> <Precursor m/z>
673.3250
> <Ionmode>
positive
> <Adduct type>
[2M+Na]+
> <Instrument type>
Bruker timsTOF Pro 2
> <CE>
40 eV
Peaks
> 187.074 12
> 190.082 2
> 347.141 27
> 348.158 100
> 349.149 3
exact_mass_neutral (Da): 325.1678. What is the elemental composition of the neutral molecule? C20H23NO3. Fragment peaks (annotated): 348.158 C20H23NNaO3+, 187.074 C12H11O2+. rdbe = 10. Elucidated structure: CCc1ccc(CC(=O)NC(C)(Cc2ccccc2)C(=O)O)cc1.
